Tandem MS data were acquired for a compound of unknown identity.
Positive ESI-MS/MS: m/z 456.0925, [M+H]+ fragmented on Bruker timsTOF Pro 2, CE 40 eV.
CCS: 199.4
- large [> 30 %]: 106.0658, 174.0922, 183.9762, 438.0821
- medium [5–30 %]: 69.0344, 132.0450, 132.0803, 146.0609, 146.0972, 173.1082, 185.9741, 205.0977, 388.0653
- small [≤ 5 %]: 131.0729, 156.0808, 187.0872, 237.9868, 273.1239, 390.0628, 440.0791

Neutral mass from [M+H]+: 456.0925 - 1.0073 = 455.0852 Da.
Allowing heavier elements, C22H22BrN3O3 fits at +1.7 ppm (RDBE 13).
Peak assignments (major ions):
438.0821 C22H21BrN3O2+, loss of water (H2O)
388.0653 C18H19BrN3O2+, loss of C4H4O
183.9762 C7H7BrN+, loss of C15H16N2O3
174.0922 C11H12NO+, loss of C11H11BrN2O2
106.0658 C7H8N+, loss of C15H15BrN2O3
Substructure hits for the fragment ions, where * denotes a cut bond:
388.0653 *Nc1cccc(CNC(=O)C2CC(=O)N(c3ccc(Br)cc3)C2)c1
183.9762 *CN(*)c1ccc(Br)cc1
174.0922 *Cc1cccc(NC(=O)C2CC2)c1
Compound: O=C(NCc1cccc(NC(=O)C2CC2)c1)C1CC(=O)N(c2ccc(Br)cc2)C1; Formula: C22H22BrN3O3
